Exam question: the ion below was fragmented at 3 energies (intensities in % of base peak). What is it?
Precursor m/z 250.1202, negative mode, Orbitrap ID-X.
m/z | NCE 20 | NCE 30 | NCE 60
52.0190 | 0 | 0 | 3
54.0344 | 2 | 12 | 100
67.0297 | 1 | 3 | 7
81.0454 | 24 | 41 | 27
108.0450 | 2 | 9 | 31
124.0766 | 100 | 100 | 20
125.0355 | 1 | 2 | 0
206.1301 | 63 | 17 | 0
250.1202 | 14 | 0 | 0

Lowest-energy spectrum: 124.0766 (C7H10NO-) on top. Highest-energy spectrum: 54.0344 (C3H4N-) on top.
{"adduct": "[M-H]-", "fragments": "206.1301 C11H16N3O-, 124.0766 C7H10NO-, 108.0450 C6H6NO-, 81.0454 C4H5N2-, 54.0344 C3H4N-", "formula": "C12H17N3O3", "smiles": "CC1CCN(C(=O)c2c(C(=O)O)cnn2C)CC1"}
